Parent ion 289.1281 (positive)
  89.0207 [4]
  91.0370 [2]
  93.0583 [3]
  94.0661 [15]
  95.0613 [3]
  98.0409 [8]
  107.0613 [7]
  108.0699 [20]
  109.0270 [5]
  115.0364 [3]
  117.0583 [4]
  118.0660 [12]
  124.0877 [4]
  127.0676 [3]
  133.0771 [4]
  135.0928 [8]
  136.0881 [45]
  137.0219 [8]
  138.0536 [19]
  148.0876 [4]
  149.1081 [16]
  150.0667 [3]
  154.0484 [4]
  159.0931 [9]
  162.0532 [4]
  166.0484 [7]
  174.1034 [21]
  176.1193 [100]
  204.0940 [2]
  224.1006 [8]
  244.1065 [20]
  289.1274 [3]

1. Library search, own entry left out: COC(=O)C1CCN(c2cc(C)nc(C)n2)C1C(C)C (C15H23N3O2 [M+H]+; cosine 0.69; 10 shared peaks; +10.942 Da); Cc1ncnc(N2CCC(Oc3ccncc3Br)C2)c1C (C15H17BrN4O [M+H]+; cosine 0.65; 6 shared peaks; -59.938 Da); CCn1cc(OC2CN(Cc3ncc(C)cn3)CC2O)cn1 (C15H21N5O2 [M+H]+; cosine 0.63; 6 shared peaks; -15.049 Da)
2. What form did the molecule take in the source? [M+H]+
3. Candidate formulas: C12H15F3N4O (+3.6 ppm), C10H21FO8 (-4.2 ppm), C11H17FN4O4 (-8.9 ppm); 31 CHNOPSFCl formulas within 10 ppm
4. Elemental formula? C12H15F3N4O
5. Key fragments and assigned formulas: 244.1065 C11H13F3N3+; 166.0484 C6H7F3NO+; 138.0536 C5H7F3N+; 137.0219 C5H4F3O+; 109.0270 C4H4F3+
6. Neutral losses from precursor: CH3NO (formamide (or NH3 + CO)) to 244.1065
7. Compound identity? (3S,4S)-1-(2,6-dimethylpyrimidin-4-yl)-4-(trifluoromethyl)pyrrolidine-3-carboxamide
8. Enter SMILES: FC(F)(F)C1CN(c2cc(C)nc(C)n2)CC1C(N)=O
9. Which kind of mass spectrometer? Bruker timsTOF Pro 2
10. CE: 60 eV
11. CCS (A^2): 162.1
